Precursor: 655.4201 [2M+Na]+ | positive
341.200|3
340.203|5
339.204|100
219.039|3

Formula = C19H28N2O2
Instrument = Bruker timsTOF Pro 2
Collision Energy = 60 eV
Ccs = 276.1
